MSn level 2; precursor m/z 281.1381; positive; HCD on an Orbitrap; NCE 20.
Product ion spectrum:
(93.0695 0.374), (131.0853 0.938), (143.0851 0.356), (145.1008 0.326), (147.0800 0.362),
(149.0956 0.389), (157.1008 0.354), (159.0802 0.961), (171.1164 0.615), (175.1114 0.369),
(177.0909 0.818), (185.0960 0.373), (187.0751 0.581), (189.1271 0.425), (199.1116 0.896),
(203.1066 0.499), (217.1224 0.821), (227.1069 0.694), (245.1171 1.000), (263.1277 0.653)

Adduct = [M+H]+
Formula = C15H20O5
Smiles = C=C1C(=O)OC2OC3(C)CCC4C(C)CCC1C24OO3
Name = Artemisitene
Main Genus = Artemisia
